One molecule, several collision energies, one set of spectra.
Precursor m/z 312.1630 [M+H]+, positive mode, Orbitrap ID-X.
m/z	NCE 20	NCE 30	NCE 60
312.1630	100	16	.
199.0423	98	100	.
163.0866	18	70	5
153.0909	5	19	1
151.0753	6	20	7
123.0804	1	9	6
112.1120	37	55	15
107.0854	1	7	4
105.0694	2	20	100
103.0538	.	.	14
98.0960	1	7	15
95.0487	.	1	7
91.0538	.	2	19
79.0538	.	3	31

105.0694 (C8H9+) becomes the base peak at high energy, while 312.1630 (C16H26NO3S+) holds that role at low energy.
{"fragments": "199.0423 C9H11O3S+; 112.1120 C7H14N+; 105.0694 C8H9+; 103.0538 C8H7+; 98.0960 C6H12N+; 91.0538 C7H7+; 79.0538 C6H7+", "formula": "C16H25NO3S", "smiles": "COc1c(C)cc(S(=O)(=O)N2CC(C)CC(C)C2)cc1C"}
